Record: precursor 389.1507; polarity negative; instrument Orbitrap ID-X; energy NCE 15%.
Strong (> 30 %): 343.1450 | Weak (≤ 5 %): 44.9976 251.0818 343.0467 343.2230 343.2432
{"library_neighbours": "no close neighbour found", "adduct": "[M+HCOO]-", "neutral_mass": "344.1525", "candidate_formulas": "C22H20N2O2 (+0.1 ppm), C15H30Cl2O4 (+1.1 ppm), C15H20N8S (-1.9 ppm), C16H26Cl2N4 (-2.8 ppm), C15H17FN8O (+4.5 ppm); 30 CHNOPSFCl formulas within 5 ppm", "formula": "C22H20N2O2", "fragments": "343.1450 C22H19N2O2-", "groups": "amide; benzene ring", "smiles": "Cc1ccccc1C(=O)Nc1cccc(NC(=O)Cc2ccccc2)c1"}
